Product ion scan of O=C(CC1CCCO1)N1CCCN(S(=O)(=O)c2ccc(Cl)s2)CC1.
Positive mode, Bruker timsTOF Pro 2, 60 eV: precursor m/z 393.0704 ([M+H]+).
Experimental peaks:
s > 30 %: [71.050 [C4H7O+]; 98.084 [C5H10N2+]; 99.092 [C5H11N2+]]
m 5–30 %: [70.066 [C4H8N+]; 104.957; 132.951; 144.951; 180.919 [C4H2ClO2S2+]]
